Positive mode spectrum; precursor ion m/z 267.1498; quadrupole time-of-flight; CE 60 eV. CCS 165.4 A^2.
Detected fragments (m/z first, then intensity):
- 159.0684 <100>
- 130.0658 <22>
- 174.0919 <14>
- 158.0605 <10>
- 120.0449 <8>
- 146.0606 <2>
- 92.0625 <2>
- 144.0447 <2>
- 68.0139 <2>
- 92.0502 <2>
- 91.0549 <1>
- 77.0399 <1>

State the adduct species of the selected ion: [M+H]+. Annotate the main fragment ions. 174.0919 C11H12NO+, 159.0684 C10H9NO+, 130.0658 C9H8N+. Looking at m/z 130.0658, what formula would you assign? C9H8N+. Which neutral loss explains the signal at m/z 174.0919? C6H7N. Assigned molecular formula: C17H18N2O. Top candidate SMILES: c1cccc2nc(CC)cc(OCC3(CC#N)CC3)c12.
